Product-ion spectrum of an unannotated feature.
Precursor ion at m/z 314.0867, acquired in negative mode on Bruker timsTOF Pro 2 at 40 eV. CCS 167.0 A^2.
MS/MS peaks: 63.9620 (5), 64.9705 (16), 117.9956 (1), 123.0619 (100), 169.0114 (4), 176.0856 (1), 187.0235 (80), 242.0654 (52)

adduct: [M-H]-
fragments: 242.0654 C11H13FNO2S-; 187.0235 C8H8FO2S-; 123.0619 C8H8F-
formula: C14H18FNO4S
smiles: Cc1cc(F)cc(C)c1S(=O)(=O)N(CCC(=O)O)C1CC1
name: 3-(N-cyclopropyl-4-fluoro-2,6-dimethylbenzenesulfonamido)propanoic acid
